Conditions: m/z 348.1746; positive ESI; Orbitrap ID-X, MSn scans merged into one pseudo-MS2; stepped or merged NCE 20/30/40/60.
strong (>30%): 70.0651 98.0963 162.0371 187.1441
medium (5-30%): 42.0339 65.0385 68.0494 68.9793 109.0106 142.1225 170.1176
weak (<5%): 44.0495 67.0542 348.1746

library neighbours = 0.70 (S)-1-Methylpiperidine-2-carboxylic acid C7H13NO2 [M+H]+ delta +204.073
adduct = [M+H]+
candidate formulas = C18H22F5N (+0.2 ppm), C15H26FN3O3S (-1.6 ppm), C18H25N3O2S (+1.7 ppm), C10H21N9O5 (+2.2 ppm); 26 CHNOPSFCl formulas within 5 ppm
formula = C18H25N3O2S
precursor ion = C18H26N3O2S+
fragments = 187.1441 C9H19N2O2+, 98.0963 C6H12N+, 70.0651 C4H8N+
smiles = C1(CCO)CCCCN1CC(=O)NCCc1nc2ccccc2s1
